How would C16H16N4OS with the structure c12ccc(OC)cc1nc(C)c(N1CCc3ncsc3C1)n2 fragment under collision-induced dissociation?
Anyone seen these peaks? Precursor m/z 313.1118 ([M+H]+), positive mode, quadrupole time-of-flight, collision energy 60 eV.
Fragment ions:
159.0796:100%
132.0686:58%
187.0744:54%
158.0718:27%
160.0637:19%
202.0979:14%
175.0870:12%
186.0672:11%
131.0603:9%
97.0108:8%
174.0689:8%
105.0574:7%
146.0724:7%
200.0825:7%
119.0610:7%
147.0562:5%
CCS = 174.4
